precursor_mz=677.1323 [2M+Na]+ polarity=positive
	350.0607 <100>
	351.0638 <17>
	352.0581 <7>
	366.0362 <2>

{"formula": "C13H17N3O3S2", "instrument": "Bruker timsTOF Pro 2", "collision_energy": "20 eV", "ccs": "249.3"}
